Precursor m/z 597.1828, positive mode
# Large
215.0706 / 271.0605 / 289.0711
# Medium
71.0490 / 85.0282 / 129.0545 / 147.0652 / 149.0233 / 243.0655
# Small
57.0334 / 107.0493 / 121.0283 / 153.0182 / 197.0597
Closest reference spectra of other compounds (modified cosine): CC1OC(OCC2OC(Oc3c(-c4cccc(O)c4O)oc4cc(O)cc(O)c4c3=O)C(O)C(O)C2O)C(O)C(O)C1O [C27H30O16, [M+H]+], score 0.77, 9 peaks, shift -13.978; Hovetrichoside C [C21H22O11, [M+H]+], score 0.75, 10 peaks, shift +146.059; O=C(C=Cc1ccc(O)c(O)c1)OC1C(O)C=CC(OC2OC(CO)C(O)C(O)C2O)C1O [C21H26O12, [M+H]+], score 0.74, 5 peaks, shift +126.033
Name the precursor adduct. [M+H]+
So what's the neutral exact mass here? 596.1741
Formula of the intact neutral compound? C27H32O15
Annotate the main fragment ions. 289.0711 C15H13O6+; 271.0605 C15H11O5+; 243.0655 C14H11O4+; 215.0706 C13H11O3+; 149.0233 C8H5O3+
Likely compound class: Flavonoid glycosides
What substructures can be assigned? ketone, phenol, alcohol, glycoside, benzene ring
Report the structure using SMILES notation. CC1OC(OCC2OC(Oc3cc(O)cc4c3C(=O)C(O)(Cc3ccc(O)cc3)O4)C(O)C(O)C2O)C(O)C(O)C1O
Instrument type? Orbitrap ID-X
Energy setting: stepped or merged NCE 15/20/60
